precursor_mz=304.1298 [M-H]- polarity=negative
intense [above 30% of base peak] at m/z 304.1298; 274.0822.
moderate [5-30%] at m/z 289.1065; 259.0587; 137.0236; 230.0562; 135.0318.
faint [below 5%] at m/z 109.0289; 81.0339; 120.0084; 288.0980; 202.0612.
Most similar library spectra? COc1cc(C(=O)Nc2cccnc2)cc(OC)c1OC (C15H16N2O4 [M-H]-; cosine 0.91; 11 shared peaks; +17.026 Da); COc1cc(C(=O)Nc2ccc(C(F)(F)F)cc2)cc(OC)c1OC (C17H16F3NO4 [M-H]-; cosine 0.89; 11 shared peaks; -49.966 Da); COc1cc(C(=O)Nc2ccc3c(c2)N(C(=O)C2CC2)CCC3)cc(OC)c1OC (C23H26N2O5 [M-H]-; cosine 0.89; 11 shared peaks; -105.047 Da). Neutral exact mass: 305.1376. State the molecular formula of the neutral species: C15H19N3O4. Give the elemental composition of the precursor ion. C15H18N3O4-. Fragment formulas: 289.1065 C14H15N3O4-; 288.0980 C14H14N3O4-; 274.0822 C13H12N3O4-. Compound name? N-(1,3-dimethyl-1H-pyrazol-5-yl)-3,4,5-trimethoxybenzamide. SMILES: COc1cc(C(=O)Nc2cc(C)nn2C)cc(OC)c1OC. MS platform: Orbitrap ID-X. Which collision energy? NCE 20/30/45/60 merged.
